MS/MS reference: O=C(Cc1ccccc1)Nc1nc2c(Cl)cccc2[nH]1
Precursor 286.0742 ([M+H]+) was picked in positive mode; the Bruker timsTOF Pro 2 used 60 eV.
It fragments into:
78.0342, 0.04
91.0545, 0.47 C7H7+
99.0001, 0.03
105.0449, 0.38
126.0107, 0.04
132.0557, 0.04 C7H6N3+
133.0636, 1.00
168.0325, 0.27 C7H7ClN3+
